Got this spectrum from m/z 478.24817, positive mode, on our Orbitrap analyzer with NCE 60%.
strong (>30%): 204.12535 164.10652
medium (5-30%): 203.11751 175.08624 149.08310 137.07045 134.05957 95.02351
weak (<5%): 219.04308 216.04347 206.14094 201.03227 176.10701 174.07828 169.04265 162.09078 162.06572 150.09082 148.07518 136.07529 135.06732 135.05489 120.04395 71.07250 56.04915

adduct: [M+H]+
neutral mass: 477.2410
candidate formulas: C23H35N5O4S (-0.2 ppm), C21H37F2N5OS2 (+0.3 ppm), C15H37ClFN9O3S (-0.8 ppm), C17H38Cl2FN7O3 (+2.5 ppm); 83 CHNOPSFCl formulas within 5 ppm
formula: C23H35N5O4S
precursor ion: C23H36N5O4S+
smiles: CCCCNC(=O)c1cn(CCC)nc1S(=O)(=O)N1CCN(c2ccccc2OCC)CC1
